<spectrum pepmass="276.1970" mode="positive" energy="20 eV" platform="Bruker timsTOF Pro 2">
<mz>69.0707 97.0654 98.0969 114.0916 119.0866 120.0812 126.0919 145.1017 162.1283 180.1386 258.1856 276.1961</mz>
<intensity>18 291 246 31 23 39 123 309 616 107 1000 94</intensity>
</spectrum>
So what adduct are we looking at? [M+H]+. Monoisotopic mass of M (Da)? 275.1885. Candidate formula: C17H25NO2. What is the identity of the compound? N-(4-hydroxy-2-phenylpentyl)cyclopentanecarboxamide. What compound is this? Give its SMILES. CC(O)CC(CNC(=O)C1CCCC1)c1ccccc1.
